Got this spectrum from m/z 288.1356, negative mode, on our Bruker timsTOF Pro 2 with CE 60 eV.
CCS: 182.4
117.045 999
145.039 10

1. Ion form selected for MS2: [M-H]-
2. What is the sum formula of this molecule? C15H19N3O3
3. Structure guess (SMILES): O=C(NC(CO)CC1CCCO1)c1cc2cccnc2[nH]1
